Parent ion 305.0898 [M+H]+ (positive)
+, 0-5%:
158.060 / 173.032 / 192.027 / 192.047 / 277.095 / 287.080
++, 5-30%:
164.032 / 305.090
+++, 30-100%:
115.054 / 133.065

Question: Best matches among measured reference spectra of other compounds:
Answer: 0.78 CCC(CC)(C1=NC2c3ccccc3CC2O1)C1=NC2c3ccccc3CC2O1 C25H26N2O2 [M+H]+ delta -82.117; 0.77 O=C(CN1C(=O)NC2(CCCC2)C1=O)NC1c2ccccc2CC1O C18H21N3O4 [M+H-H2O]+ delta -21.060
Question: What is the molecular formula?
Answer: C16H11F3N2O
Question: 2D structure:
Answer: FC(F)(F)c1ccc(C2=NC3c4ccccc4CC3O2)nc1
Question: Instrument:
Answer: Orbitrap ID-X
Question: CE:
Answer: NCE 30%
